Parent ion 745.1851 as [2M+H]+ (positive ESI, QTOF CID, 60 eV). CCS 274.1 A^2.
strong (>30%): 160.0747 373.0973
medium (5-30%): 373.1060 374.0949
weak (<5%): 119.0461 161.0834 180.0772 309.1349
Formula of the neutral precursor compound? C17H16N4O4S. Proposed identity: N-[3-(4H-1,2,4-triazol-4-yl)phenyl]-3,4-dihydro-2H-1,5-benzodioxepine-7-sulfonamide. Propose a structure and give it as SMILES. O=S(=O)(Nc1cccc(-n2cnnc2)c1)c1ccc2c(c1)OCCCO2.
